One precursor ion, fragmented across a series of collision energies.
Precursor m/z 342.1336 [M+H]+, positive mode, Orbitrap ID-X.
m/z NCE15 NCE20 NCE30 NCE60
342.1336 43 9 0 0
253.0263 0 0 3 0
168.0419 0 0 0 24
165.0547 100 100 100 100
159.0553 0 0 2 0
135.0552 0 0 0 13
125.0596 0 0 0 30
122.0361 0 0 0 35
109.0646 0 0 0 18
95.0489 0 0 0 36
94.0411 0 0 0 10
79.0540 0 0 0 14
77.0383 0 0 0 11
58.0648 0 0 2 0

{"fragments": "165.0547 C9H9O3+, 125.0596 C7H9O2+, 122.0361 C7H6O2+, 109.0646 C7H9O+, 95.0489 C6H7O+, 79.0540 C6H7+, 77.0383 C6H5+", "formula": "C19H19NO5", "smiles": "COc1ccc(OC)c(C(=O)N2CCc3c(cccc3C(=O)O)C2)c1"}
